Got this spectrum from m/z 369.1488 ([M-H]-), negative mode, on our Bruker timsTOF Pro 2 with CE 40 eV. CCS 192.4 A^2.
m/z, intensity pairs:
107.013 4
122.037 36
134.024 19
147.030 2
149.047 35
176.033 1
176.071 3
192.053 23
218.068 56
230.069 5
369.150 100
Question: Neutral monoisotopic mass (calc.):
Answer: 370.1554
Question: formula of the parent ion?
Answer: C18H18FN6O2-
Question: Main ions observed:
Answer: 218.068 C9H8N5O2-; 192.053 C7H6N5O2-; 149.047 C6H5N4O-
Question: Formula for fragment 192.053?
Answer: C7H6N5O2-
Question: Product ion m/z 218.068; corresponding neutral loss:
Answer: C9H10FN
Question: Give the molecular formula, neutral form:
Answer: C18H19FN6O2
Question: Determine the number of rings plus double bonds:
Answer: 12
Question: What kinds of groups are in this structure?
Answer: amide, tertiary amine, benzene ring, pyrrolidine, pyrazole, pyrimidine, aryl fluoride
Question: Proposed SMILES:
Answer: CN1CCC(NC(=O)c2nn(C)c3c(=O)[nH]cnc23)C1c1ccc(F)cc1
